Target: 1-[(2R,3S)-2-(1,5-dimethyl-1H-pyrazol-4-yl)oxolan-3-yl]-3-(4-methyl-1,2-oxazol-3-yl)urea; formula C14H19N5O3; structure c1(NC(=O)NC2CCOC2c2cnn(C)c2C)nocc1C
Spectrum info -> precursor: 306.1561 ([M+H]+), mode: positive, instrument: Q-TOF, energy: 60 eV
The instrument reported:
m/z = 69.0081; I = 9 / m/z = 77.0388; I = 16 / m/z = 80.0484; I = 11
m/z = 93.0576; I = 9 / m/z = 94.0654; I = 16 / m/z = 95.0605; I = 25
m/z = 97.0763; I = 17 / m/z = 106.0645; I = 13 / m/z = 107.0619; I = 9
m/z = 109.0766; I = 100 / m/z = 119.0602; I = 13 / m/z = 121.0773; I = 25
m/z = 131.0617; I = 18 / m/z = 132.0692; I = 22 / m/z = 133.0759; I = 15
m/z = 134.0732; I = 14 / m/z = 135.0924; I = 14 / m/z = 147.0924; I = 11
m/z = 148.0882; I = 9 / m/z = 176.0810; I = 9
CCS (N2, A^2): 172.9
